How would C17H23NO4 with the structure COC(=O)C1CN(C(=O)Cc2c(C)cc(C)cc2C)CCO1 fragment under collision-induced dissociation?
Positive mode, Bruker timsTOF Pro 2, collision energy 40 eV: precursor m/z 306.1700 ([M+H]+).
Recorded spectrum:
mz,intensity
133.102,100
86.060,14
105.071,6
146.082,5
91.055,2
CCS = 170.1
